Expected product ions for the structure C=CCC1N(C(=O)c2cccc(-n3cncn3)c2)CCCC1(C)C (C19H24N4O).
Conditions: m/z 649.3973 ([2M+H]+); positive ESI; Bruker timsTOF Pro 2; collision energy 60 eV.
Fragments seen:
mz_values: [112.1128, 172.0518, 189.0779, 283.1560, 325.2034]
intensity_values: [0.10, 1.00, 0.03, 0.50, 0.50]
label: ["C7H14N+", "C9H6N3O+", "C9H9N4O+", "C16H19N4O+", "C19H25N4O+"]
CCS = 253.8
